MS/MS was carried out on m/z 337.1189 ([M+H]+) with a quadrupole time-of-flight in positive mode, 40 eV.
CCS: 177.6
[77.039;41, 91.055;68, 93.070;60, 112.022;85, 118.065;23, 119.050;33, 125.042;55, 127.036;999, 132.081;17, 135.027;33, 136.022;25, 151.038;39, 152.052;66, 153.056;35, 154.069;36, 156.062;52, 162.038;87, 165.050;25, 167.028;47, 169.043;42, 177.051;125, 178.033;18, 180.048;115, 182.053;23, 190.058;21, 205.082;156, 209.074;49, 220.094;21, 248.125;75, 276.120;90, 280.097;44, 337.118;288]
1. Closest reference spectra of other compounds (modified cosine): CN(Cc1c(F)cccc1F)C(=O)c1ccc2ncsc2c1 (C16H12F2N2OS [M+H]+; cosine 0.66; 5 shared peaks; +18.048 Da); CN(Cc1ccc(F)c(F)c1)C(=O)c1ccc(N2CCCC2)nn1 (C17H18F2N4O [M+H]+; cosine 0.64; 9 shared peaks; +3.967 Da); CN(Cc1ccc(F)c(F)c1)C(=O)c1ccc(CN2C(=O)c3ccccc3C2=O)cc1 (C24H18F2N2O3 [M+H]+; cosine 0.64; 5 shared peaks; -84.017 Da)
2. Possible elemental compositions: C12H16N8O2S (-0.2 ppm), C13H21ClF4O3 (+0.3 ppm), C17H18F2N2OS (+2.5 ppm), C9H18Cl2N10 (+6.9 ppm); 79 CHNOPSFCl formulas within 10 ppm
3. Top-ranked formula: C17H18F2N2OS
4. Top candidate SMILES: CN(Cc1ccc(F)c(F)c1)C(=O)c1scnc1C1CCCC1
